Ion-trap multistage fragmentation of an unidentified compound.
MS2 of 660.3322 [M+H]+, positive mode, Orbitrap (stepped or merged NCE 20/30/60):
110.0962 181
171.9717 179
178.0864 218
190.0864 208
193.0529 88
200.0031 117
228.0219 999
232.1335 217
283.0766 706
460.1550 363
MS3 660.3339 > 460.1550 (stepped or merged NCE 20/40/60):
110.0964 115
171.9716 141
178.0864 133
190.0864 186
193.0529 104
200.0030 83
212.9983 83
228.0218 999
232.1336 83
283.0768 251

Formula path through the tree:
C36H52Cl2N3O4+ -(C12H24O2)-> C24H28Cl2N3O2+
formula	C36H51Cl2N3O4
name	Aripiprazole lauroxil
smiles	CCCCCCCCCCCC(=O)OCN1C(=O)CCc2ccc(OCCCCN3CCN(c4cccc(Cl)c4Cl)CC3)cc21
